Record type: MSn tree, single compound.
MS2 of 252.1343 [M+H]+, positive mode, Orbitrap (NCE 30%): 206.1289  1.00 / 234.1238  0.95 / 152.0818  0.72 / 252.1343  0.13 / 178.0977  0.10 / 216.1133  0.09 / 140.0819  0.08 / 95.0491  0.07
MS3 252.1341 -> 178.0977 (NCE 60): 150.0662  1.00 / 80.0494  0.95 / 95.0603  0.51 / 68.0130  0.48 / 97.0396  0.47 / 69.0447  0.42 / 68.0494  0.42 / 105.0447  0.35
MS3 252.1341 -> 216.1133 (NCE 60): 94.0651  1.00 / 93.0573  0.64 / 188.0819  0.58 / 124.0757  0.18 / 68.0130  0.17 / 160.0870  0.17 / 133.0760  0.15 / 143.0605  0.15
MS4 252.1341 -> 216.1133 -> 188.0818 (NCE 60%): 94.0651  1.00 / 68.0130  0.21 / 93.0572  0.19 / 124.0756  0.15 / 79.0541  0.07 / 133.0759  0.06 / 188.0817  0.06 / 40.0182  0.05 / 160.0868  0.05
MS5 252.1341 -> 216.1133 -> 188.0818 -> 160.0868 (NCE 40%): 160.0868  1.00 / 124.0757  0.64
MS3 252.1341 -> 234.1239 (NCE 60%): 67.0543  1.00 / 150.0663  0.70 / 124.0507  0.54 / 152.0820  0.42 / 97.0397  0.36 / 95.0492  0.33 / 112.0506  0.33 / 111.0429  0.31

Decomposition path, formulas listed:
C12H18N3O3+ -(C3H6O2)-> C9H12N3O+
C12H18N3O3+ -(H4O2)-> C12H14N3O+ -(C2H4)-> C10H10N3O+ -(CO)-> C9H10N3+
C12H18N3O3+ -(H2O)-> C12H16N3O2+
{"formula": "C12H17N3O3", "smiles": "CCn1ccnc(N2CCC(C(=O)O)CC2)c1=O"}
